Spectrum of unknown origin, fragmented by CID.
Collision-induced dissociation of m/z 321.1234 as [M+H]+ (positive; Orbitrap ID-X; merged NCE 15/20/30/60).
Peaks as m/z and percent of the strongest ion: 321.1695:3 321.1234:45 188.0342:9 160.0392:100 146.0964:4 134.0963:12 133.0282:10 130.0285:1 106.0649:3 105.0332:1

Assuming [M+H]+, subtracting the adduct gives 321.1234 - 1.0073 = 320.1161 Da for the neutral.
Exam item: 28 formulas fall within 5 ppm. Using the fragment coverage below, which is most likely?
C19H16N2O3 +0.1 ppm, 100%
C13H17N6O2P +3.3 ppm, 94%
C16H17FN2O4 -3.5 ppm, 100%
C8H19ClF2N6O3 -4.4 ppm, 89%
C12H13FN8O2 +4.9 ppm, 94%
Coverage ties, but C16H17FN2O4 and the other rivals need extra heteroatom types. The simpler C19H16N2O3 is right (+0.1 ppm; RDBE 13).
The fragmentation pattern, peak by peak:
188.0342 C10H6NO3+, loss of C9H11N
160.0392 C9H6NO2+, loss of C10H11NO
146.0964 C10H12N+, loss of C9H5NO3
134.0963 C9H12N+, loss of C10H5NO3
133.0282 C8H5O2+, loss of C11H12N2O
106.0649 C7H8N+, loss of C12H9NO3
Pieces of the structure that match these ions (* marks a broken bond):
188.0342 *C(=O)CN1C(=O)c2ccccc2C1=O
160.0392 *CN1C(=O)c2ccccc2C1=O
134.0963 *N1CCCc2ccccc21
133.0282 *C(=O)c1ccccc1C(*)=O
Note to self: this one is O=C1c2ccccc2C(=O)N1CC(=O)N1CCCc2ccccc21, C19H16N2O3.
